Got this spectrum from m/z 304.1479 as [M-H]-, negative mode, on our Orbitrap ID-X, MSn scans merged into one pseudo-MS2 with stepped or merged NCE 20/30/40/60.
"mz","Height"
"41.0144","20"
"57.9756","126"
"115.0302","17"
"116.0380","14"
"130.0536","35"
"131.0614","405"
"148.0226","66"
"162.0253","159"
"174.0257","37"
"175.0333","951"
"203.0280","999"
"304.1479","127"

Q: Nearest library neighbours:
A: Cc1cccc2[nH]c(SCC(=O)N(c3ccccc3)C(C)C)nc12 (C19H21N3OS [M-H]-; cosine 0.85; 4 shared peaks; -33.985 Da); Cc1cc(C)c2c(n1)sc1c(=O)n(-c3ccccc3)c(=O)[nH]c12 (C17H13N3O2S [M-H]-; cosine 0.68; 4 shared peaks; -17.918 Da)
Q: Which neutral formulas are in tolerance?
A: C11H23F4N3S (+1.0 ppm), C9H20FN9S (+1.8 ppm), C16H23N3OS (-3.3 ppm), C10H22F3N3O4 (-3.5 ppm), C7H22F2N7O2P (+3.6 ppm); 12 CHNOPSFCl formulas within 5 ppm
Q: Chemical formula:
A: C16H23N3OS
Q: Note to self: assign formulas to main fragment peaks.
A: 203.0280 C10H7N2OS-, 175.0333 C9H7N2S-, 162.0253 C8H6N2S-, 148.0226 C8H6NS-, 131.0614 C8H7N2-
Q: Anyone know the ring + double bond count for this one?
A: 7
Q: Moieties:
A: amide; thioether; benzene ring; imidazole
Q: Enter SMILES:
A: Cc1ccc2nc(SCC(=O)N(C(C)C)C(C)C)[nH]c2c1
